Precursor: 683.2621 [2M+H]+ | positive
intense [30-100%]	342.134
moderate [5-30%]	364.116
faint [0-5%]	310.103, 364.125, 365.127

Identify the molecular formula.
C19H19NO5
Formula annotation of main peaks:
342.134 C19H20NO5+
IHD?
11
Write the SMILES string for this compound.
COC(=O)c1ccc(C)c(NC(=O)Cc2ccc3c(c2)OCCO3)c1
MS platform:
Bruker timsTOF Pro 2
Which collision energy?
20 eV
Collision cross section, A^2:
260.5
